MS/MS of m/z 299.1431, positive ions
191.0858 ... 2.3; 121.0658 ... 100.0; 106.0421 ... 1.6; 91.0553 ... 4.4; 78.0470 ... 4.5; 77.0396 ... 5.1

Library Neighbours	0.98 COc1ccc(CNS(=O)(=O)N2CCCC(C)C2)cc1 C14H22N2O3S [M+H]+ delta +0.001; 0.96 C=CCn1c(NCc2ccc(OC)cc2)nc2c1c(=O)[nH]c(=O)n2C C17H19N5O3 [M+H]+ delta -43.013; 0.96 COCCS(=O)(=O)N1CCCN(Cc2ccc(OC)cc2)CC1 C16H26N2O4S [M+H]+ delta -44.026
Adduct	[M+H]+
Neutral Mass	298.1351
Formula	C14H22N2O3S
Fragments	121.0658 C8H9O+; 91.0553 C7H7+; 78.0470 C6H6+; 77.0396 C6H5+
Smiles	COc1ccc(CNS(=O)(=O)N2CCCCC2C)cc1
Instrument	Bruker timsTOF Pro 2
Collision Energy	20/40/60 eV combined
Ccs	158.6
